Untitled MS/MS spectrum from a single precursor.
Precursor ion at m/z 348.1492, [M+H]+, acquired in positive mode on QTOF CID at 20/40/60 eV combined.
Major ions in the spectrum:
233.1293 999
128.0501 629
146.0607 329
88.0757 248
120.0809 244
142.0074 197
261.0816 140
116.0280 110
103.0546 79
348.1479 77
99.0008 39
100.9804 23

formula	C16H21N5O2S
smiles	Cc1nnc(NC(=O)NCC(c2ccccc2)N2CCOCC2)s1
